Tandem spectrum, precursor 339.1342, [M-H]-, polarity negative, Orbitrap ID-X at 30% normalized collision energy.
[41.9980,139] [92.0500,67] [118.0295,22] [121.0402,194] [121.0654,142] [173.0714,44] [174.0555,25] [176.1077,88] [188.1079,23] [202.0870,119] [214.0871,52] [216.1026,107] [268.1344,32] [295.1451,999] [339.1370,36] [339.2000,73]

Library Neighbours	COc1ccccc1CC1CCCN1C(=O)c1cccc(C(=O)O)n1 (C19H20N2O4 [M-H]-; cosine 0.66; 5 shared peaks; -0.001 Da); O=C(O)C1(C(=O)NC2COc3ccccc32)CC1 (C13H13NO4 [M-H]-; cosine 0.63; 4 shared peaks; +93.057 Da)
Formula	C19H20N2O4
Precursor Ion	C19H19N2O4-
Fragments	295.1451 C18H19N2O2-; 121.0654 C8H9O-; 121.0402 C6H5N2O-
Diagnostic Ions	41.9980 = cyanate
Rdbe	11
Smiles	c1(C(=O)O)cncc(C(=O)N2CCCC2Cc2cccc(OC)c2)c1
